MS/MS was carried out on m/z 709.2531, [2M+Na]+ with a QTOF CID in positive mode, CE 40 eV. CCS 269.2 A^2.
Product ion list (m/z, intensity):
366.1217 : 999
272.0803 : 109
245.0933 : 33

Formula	C21H17N3O2
Groups	amide; benzene ring; pyridine; imidazole
Smiles	c1cccc(COc2ccccc2)c1NC(=O)c1cn2ccccc2n1
Name	N-[2-(phenoxymethyl)phenyl]imidazo[1,2-a]pyridine-2-carboxamide
